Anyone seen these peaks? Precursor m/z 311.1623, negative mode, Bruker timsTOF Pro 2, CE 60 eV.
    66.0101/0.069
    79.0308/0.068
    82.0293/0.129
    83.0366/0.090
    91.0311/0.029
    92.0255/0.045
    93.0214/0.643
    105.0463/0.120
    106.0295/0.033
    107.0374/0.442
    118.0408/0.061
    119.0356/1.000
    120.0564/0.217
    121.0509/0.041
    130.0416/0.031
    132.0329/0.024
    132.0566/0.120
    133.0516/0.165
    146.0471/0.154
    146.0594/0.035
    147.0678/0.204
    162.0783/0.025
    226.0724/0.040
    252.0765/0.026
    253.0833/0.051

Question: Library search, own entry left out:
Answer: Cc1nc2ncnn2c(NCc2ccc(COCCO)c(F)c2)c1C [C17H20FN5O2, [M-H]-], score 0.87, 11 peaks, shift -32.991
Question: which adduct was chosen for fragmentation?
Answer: [M-H]-
Question: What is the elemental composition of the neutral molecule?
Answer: C16H20N6O
Question: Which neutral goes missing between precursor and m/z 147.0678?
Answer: C9H12N2O
Question: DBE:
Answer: 10
Question: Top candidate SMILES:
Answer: Cc1c(C)nc2ncnn2c1NCc1ccnc(OCCC)c1
